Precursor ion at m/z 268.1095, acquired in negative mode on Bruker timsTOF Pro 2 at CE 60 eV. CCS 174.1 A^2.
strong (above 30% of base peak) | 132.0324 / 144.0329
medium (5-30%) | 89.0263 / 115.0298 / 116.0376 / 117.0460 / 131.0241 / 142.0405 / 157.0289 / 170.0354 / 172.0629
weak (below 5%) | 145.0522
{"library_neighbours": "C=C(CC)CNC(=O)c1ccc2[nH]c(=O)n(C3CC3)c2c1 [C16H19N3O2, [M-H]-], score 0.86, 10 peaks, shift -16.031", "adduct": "[M-H]-", "neutral_mass": "269.1164", "candidate_formulas": "C8H15N9S (-1.2 ppm), C15H15N3O2 (+1.3 ppm), C10H21FNO4P (-9.1 ppm); 19 CHNOPSFCl formulas within 10 ppm", "formula": "C15H15N3O2", "precursor_ion": "C15H14N3O2-", "smiles": "CC#CCNC(=O)c1ccc2[nH]c(=O)n(C3CC3)c2c1"}
